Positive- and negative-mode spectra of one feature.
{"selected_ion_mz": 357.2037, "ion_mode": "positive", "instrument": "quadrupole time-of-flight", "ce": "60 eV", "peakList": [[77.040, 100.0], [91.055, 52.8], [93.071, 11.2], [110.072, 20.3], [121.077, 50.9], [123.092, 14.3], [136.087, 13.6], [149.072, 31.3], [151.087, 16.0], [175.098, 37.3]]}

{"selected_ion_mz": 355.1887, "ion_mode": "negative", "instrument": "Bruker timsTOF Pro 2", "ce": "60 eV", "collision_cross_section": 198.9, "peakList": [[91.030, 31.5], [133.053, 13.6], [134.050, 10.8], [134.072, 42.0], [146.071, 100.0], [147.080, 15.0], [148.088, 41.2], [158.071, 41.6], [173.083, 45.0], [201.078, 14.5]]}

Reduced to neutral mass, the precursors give 356.1964 from 357.2037 as [M+H]+, 356.1960 from 355.1887 as [M-H]-.
Question: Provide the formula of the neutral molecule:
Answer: C18H24N6O2
Question: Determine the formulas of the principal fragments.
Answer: from the [M+H]+ precursor, 175.098 C9H11N4+; 151.087 C8H11N2O+; 149.072 C8H9N2O+; 121.077 C7H9N2+; 110.072 C5H8N3+
Question: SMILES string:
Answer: CCc1nnc(C)cc1C(=O)N1CC(OC)CC1c1nc(C2CC2)n[nH]1
Question: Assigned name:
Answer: 4-[(2S,4R)-2-(3-cyclopropyl-1H-1,2,4-triazol-5-yl)-4-methoxypyrrolidine-1-carbonyl]-3-ethyl-6-methylpyridazine
